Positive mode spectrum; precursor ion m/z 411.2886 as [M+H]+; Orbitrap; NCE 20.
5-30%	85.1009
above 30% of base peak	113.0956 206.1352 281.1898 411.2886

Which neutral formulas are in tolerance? C21H39N4O2P (+0.6 ppm), C27H38O3 (-1.9 ppm), C20H43O6P (+3.9 ppm); 21 CHNOPSFCl formulas within 5 ppm. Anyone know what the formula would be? C27H38O3. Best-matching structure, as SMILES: C#CC1(OC(=O)CCCCCC)CCC2C3CCC4=CC(=O)CCC4C3CCC21C. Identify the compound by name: norethisteroneenanthate.
